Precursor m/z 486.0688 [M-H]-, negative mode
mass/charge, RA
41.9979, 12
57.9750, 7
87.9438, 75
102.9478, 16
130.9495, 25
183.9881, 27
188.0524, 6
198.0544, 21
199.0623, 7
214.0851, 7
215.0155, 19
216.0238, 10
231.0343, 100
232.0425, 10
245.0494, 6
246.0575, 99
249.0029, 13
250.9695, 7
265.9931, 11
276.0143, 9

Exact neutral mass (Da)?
487.0759
Formula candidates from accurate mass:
C23H21NO7S2 (+0.3 ppm), C22H21Cl2F2NO5 (-0.8 ppm), C15H18Cl2F3N7O4 (+2.3 ppm); 223 CHNOPSFCl formulas within 5 ppm
Provide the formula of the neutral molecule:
C23H21NO7S2
MS2 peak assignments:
41.9979 CNO-
Enter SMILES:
C1Sc2[nH]c(=O)sc2C(c2ccc(OCc3ccccc3)c(OC)c2)C1(CC(=O)O)C(=O)O
Instrument:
Orbitrap ID-X
Collision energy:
NCE 60%
